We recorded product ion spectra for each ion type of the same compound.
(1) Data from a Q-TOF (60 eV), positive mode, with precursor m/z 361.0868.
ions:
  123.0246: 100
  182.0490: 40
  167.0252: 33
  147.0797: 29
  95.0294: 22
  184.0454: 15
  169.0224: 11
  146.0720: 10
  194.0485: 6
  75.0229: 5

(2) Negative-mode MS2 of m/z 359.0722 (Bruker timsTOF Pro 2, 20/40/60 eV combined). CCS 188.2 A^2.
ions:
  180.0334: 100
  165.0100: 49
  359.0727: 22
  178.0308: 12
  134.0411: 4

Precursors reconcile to 360.0795 from 361.0868 as [M+H]+; 360.0795 from 359.0722 as [M-H]-.
{"formula": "C17H14ClFN4O2", "fragments": "from the [M-H]- precursor, 180.0334 C8H7ClN3-; 178.0308 C9H5FNO2-; 134.0411 C8H5FN-", "smiles": "Cn1c(NC(=O)CNC(=O)c2ccccc2F)nc2cc(Cl)ccc21"}
